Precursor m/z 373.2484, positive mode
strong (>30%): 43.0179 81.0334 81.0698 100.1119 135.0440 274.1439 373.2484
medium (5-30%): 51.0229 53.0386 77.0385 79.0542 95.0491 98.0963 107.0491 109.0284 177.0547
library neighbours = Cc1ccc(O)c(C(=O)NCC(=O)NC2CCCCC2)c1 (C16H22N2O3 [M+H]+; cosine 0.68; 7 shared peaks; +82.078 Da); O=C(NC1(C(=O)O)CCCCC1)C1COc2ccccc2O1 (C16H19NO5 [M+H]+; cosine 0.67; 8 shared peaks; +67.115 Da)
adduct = [M+H]+
formula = C22H32N2O3
fragments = 274.1439 C16H20NO3+, 135.0440 C8H7O2+, 107.0491 C7H7O+, 100.1119 C6H14N+, 98.0963 C6H12N+, 81.0698 C6H9+, 81.0334 C5H5O+, 43.0179 C2H3O+
groups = amide, tertiary amine, benzene ring, piperidine
smiles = CC1CCN(C2CCC(NC(=O)CC3COc4ccccc4O3)CC2)CC1
instrument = Orbitrap ID-X, MSn scans merged into one pseudo-MS2
collision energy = NCE 20/40/45/60 merged
